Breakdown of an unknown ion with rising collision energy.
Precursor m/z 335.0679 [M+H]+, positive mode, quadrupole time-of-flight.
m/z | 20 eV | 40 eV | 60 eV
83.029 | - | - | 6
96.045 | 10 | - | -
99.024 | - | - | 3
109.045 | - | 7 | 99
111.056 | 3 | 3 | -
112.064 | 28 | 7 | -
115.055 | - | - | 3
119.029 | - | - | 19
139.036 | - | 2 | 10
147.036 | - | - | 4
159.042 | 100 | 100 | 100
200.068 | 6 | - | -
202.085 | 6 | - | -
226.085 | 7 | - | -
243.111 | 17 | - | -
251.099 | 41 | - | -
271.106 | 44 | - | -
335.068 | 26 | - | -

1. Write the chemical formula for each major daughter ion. 159.042 C8H6F3+; 139.036 C8H5F2+; 119.029 C8H4F+; 112.064 C5H8N2O+
2. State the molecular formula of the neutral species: C13H13F3N2O3S
3. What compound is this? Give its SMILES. Cc1noc(NS(=O)(=O)Cc2cccc(C(F)(F)F)c2)c1C
